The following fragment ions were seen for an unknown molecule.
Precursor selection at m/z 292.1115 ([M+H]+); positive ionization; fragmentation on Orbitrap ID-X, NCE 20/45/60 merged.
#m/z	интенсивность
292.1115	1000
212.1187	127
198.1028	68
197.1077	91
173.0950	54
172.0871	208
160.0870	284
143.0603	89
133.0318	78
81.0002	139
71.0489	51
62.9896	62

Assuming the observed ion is [M+H]+, M is 292.1115 - 1.0073 = 291.1042 Da.
We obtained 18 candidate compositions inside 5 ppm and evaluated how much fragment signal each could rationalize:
C14H17N3O2S +0.3 ppm, 95%
C12H11F2N7 -0.6 ppm, 63%
C9H12F3N7O -4.5 ppm, 71%
best_formula=C14H17N3O2S ppm_error=+0.3 rdbe=8
How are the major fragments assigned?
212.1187 C13H14N3+, loss of CH4O2S
197.1077 C13H13N2+, loss of CH5NO2S
172.0871 C10H10N3+, loss of C4H8O2S
160.0870 C9H10N3+, loss of C5H8O2S
81.0002 CH5O2S+, loss of C13H13N3
Structural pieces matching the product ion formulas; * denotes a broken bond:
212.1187 *C1(CNc2ncnc3ccc(C)cc23)CC1
172.0871 *CNc1ncnc2ccc(C)cc12
160.0870 *Nc1ncnc2ccc(C)cc12
81.0002 *S(C)(=O)=O
Candidate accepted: Cc1ccc2ncnc(NCC3(S(C)(=O)=O)CC3)c2c1, C14H17N3O2S.
